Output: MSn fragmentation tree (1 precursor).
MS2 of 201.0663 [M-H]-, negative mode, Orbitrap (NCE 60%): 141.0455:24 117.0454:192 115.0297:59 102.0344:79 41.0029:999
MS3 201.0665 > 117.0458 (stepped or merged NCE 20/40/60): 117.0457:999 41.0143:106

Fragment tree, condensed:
C11H9N2O2- -(C4H4O2)-> C7H5N2-
Q: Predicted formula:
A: C11H10N2O2
Q: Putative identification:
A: 1-(2-Cyanophenyl)azetidine-3-carboxylic acid
Q: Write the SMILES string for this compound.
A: N#Cc1ccccc1N1CC(C(=O)O)C1
